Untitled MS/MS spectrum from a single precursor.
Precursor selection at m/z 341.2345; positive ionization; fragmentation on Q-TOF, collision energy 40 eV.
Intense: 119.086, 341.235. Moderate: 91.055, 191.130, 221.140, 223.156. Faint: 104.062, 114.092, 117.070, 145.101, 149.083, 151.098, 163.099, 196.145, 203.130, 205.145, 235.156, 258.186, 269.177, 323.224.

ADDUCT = [M+H]+
NEUTRAL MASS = 340.2263
PRECURSOR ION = C20H29N4O+
FRAGMENTS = 223.156 C11H19N4O+; 221.140 C11H17N4O+; 119.086 C9H11+
DIAGNOSTIC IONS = 91.055 = benzyl/tropylium
FORMULA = C20H28N4O
GROUPS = alcohol, aniline nitrogen, benzene ring, piperidine, pyrimidine
SMILES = Cc1cccc(CN(C)c2cc(N3CCCC(CO)C3)ncn2)c1C
NAME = [1-(6-{[(2,3-dimethylphenyl)methyl](methyl)amino}pyrimidin-4-yl)piperidin-3-yl]methanol
